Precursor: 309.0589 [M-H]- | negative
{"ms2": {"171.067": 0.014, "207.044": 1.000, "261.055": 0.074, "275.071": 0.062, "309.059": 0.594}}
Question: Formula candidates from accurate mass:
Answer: C13H15ClN4OS (+2.2 ppm), C12H15N4O2PS (+2.7 ppm), C15H12F2O5 (+2.9 ppm), C11H6N10O2 (-4.3 ppm), C13H9F3N4O2 (-5.1 ppm); 70 CHNOPSFCl formulas within 10 ppm
Question: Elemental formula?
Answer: C13H15ClN4OS
Question: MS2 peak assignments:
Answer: 261.055 C12H10ClN4O-; 207.044 C9H8ClN4-
Question: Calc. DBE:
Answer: 8
Question: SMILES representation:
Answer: CSC(C)C(=O)Nc1ccc(-c2n[nH]c(C)n2)c(Cl)c1
Question: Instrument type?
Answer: Bruker timsTOF Pro 2
Question: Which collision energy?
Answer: 20 eV
Question: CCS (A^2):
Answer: 174.6
